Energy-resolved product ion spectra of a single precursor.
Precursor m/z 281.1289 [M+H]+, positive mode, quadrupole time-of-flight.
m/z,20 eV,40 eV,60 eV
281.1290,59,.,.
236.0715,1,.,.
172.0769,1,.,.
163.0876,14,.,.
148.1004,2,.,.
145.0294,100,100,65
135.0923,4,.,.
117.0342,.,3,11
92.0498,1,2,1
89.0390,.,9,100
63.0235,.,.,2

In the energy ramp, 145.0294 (C9H5O2+) starts as the base peak and 89.0390 (C7H5+) ends as it.
Q: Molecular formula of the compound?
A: C17H16N2O2
Q: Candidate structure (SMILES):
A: c12ccccc1c(C(=O)N(CC)Cc1ccccn1)co2
